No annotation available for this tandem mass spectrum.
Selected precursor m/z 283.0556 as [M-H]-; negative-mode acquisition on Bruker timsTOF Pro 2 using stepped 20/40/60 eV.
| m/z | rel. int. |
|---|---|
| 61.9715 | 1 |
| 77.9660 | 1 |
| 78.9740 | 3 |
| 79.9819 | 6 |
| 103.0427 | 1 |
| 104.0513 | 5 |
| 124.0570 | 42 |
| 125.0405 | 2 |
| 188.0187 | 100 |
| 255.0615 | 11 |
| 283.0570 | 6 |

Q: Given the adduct [M-H]-, what is the neutral mass? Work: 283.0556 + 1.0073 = 284.0629 Da.
Accurate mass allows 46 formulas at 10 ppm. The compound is C12H13FN2O3S (-0.8 ppm, 7 rings plus double bonds).
Peak-by-peak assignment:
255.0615 C11H12FN2O2S-, loss of carbon monoxide (CO)
188.0187 C7H7FNO2S-, loss of C5H5NO
79.9819 H2NO2S-, loss of C12H10FNO
Fragment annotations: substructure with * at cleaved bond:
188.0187 *NS(=O)(=O)c1cc(C)cc(F)c1
79.9819 *NS(*)(=O)=O
Solution: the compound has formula C12H13FN2O3S and SMILES o1cc(CCNS(=O)(=O)c2cc(C)cc(F)c2)cn1.
